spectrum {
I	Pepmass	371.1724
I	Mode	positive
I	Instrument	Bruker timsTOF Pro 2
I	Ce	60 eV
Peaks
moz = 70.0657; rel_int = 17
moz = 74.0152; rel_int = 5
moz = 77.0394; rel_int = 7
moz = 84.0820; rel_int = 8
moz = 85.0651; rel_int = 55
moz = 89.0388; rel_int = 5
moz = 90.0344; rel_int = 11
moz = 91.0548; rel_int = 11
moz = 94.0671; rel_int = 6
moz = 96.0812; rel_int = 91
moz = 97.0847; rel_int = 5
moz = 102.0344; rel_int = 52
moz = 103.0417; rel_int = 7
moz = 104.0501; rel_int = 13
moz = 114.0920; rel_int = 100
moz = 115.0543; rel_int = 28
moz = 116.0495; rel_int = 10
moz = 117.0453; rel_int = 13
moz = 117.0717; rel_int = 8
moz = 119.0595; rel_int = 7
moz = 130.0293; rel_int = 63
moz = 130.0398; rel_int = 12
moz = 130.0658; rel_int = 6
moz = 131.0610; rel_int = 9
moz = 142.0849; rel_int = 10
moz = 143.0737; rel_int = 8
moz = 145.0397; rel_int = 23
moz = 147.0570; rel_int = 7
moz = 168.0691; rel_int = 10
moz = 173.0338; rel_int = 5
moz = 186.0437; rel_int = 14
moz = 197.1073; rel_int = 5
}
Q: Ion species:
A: [M+H]+
Q: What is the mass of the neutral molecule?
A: 370.1641
Q: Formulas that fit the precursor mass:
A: C19H22N4O4 (+2.8 ppm), C18H33Cl2FS (-3.5 ppm), C17H32Cl2O4 (-7.1 ppm); 75 CHNOPSFCl formulas within 10 ppm
Q: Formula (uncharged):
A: C19H22N4O4
Q: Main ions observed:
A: 130.0293 C8H4NO+; 114.0920 C6H12NO+; 96.0812 C6H10N+
Q: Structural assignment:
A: C1CCN(Cc2nc(-c3cccc(C(=O)NCC=C)c3)no2)C(=O)C(O)C1
Q: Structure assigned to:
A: 3-{5-[(3-hydroxy-2-oxoazepan-1-yl)methyl]-1,2,4-oxadiazol-3-yl}-N-(prop-2-en-1-yl)benzamide
